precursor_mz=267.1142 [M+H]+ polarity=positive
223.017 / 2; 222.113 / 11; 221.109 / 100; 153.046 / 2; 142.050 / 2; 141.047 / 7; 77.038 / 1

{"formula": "C13H15FN2O3", "smiles": "O=C(NC1(C(=O)O)CCCCC1)c1ccncc1F", "instrument": "Bruker timsTOF Pro 2", "collision_energy": "20 eV", "ccs": "189.0"}
